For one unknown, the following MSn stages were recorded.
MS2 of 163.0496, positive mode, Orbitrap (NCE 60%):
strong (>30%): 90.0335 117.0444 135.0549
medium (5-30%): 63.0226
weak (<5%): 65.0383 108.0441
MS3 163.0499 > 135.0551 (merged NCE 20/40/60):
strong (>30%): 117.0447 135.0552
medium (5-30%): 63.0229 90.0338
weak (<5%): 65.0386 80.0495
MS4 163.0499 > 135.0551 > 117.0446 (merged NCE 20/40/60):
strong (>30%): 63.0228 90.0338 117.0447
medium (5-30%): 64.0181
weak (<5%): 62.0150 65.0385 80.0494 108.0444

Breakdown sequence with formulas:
C8H7N2O2+ -(CO)-> C7H7N2O+ -(H2O)-> C7H5N2+
Adduct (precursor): [M+H]+. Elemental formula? C8H6N2O2. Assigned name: 1H-pyrrolo[2,3-b]pyridine-6-carboxylic acid. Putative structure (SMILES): c12cc[nH]c1nc(C(=O)O)cc2.
